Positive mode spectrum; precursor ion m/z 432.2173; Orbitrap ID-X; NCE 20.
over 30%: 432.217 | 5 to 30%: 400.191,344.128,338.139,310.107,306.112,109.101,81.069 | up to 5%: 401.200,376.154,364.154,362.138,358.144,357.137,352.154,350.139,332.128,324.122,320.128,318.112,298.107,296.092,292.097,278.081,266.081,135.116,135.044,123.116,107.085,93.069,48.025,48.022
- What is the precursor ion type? [M+H-H2O]+
- Candidate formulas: C20H31N7O3S (-0.7 ppm), C27H31NO5 (+0.8 ppm), C20H37ClN3O4P (-1.0 ppm), C19H35F4NO4S (-3.8 ppm), C18H38Cl2FN3O4 (-3.9 ppm); 67 CHNOPSFCl formulas within 5 ppm
- Best-fit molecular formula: C27H31NO5
- Any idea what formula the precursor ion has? C27H30NO4+
- Which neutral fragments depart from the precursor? CH4O (methanol) to 400.191
- Predicted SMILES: COc1ccc(C2(O)c3c(ccc4c3OC(C)(CCC=C(C)C)C=C4)NC(=O)C2OC)cc1
